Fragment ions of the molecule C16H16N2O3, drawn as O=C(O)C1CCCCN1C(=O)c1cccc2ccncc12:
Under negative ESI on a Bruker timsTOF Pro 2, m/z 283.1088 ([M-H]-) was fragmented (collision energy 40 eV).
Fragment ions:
>30% at m/z 128.0510,237.1048.
5-30% at m/z 193.0755,208.0638.
<5% at m/z 182.0467,183.0564.
